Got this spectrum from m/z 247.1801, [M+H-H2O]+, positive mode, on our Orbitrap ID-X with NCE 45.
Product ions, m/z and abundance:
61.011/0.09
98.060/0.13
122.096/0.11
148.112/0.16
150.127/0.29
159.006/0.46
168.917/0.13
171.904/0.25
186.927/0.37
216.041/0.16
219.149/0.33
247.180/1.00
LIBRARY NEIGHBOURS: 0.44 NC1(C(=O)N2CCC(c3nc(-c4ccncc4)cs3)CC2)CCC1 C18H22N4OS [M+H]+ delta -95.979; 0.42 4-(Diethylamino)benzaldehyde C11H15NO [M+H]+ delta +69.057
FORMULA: C15H24N2O2
NEUTRAL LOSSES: C2H4 (ethylene) to 219.149
NP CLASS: Alkaloids / Lysine alkaloids / Quinolizidine alkaloids
GROUPS: lactam, piperidine
SMILES: O=C1CCCC2C3CCC[N+]4([O-])CCCC(CN12)C34
NAME: Oxysophoridine
MAIN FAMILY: Fabaceae
